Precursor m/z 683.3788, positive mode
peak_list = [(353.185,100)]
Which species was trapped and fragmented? [2M+Na]+. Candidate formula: C19H26N2O3. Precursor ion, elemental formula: C38H52N4NaO6+. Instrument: Bruker timsTOF Pro 2. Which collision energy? 20/40/60 eV combined. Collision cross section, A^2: 272.1.
